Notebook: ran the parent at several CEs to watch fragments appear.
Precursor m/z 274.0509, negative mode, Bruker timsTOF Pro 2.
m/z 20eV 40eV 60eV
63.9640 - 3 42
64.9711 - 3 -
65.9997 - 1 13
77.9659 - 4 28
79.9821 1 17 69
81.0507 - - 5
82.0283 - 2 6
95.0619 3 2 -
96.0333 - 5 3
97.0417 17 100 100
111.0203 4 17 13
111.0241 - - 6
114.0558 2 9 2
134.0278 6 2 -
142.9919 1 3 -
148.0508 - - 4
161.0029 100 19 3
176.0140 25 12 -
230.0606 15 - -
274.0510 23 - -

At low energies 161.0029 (C4H5N2O3S-) dominates the spectrum; 97.0417 (C4H5N2O-) does so at high energies.
1. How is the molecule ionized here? [M-H]-
2. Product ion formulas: 230.0606 C8H12N3O3S-; 176.0140 C4H6N3O3S-; 161.0029 C4H5N2O3S-; 97.0417 C4H5N2O-; 79.9821 H2NO2S-; 77.9659 NO2S-; 65.9997 C3NO-; 63.9640 O2S-
3. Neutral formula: C9H13N3O5S
4. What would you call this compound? (1r,3r)-3-(3-amino-5-methyl-1,2-oxazole-4-sulfonamido)cyclobutane-1-carboxylic acid
5. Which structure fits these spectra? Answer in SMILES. Cc1onc(N)c1S(=O)(=O)NC1CC(C(=O)O)C1
